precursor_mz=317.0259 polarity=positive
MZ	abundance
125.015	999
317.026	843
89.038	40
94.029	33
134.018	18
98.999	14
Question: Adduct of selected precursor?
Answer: [M+H]+
Question: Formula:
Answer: C14H9ClN4OS
Question: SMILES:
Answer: Clc1ccc(Cc2nn3c(-c4ccco4)nnc3s2)cc1
Question: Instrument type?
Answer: Orbitrap ID-X
Question: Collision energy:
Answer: merged NCE 20/45/60
